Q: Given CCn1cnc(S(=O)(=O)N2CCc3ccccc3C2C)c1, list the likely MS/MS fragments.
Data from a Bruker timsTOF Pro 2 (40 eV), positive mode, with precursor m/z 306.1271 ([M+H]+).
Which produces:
strong (>30%): 91.055 [C7H7+] 129.071 [C10H9+] 130.078 [C10H10+] 131.086 [C10H11+]
medium (5-30%): 95.061 [C5H7N2+] 104.063 [C8H8+] 105.071 [C8H9+] 115.055 [C9H7+] 116.063 [C9H8+] 132.083 146.097 [C10H12N+] 147.104 [C10H13N+] 159.023
weak (<5%): 103.055 [C8H7+] 115.033 [C4H7N2S+] 117.058 [C8H7N+] 118.066 [C8H8N+] 128.063 [C10H8+] 143.028 [C5H7N2OS+]
